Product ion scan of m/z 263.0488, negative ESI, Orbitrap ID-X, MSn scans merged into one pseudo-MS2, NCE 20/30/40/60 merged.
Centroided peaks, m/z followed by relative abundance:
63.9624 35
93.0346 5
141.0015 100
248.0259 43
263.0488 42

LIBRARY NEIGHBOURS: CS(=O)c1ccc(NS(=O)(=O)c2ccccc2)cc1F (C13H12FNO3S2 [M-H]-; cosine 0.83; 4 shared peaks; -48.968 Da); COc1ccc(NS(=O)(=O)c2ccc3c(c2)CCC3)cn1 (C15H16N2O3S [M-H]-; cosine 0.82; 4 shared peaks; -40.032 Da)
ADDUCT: [M-H]-
NEUTRAL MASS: 264.0569
FORMULA: C12H12N2O3S
PRECURSOR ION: C12H11N2O3S-
GROUPS: methoxy; sulfonamide; benzene ring; pyridine
SMILES: COc1ccc(NS(=O)(=O)c2ccccc2)cn1
NAME: N-(6-methoxy-3-pyridinyl)benzenesulfonamide
